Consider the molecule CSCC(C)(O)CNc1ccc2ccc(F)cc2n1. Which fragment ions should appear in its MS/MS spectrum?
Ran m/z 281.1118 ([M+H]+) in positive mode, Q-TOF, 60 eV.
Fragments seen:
strong (>30%): 146.0409 [C9H5FN+] 199.0676 [C12H8FN2+]
medium (5-30%): 126.0348 201.0823 [C12H10FN2+] 187.0669 [C11H8FN2+] 186.0613 213.0832 [C13H10FN2+] 154.0406 119.0299 99.0238
weak (<5%): 175.0674 [C10H8FN2+] 148.0547 [C9H7FN+] 172.0568 120.0371 174.0717 161.0638
